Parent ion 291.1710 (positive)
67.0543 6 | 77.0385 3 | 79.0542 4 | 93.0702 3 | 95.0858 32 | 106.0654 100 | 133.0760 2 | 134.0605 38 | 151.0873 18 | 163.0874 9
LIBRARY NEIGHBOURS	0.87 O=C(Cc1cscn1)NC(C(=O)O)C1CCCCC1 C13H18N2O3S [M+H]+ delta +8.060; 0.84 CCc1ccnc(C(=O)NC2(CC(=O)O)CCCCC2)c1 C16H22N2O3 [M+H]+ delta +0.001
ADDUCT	[M+H]+
FORMULA	C16H22N2O3
FRAGMENTS	163.0874 C9H11N2O+, 151.0873 C8H11N2O+, 134.0605 C8H8NO+, 106.0654 C7H8N+, 95.0858 C7H11+
GROUPS	carboxylic acid, amide, pyridine
SMILES	CCc1ccnc(C(=O)NCC2(C(=O)O)CCCCC2)c1
INSTRUMENT	Bruker timsTOF Pro 2
COLLISION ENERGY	40 eV
CCS	173.1
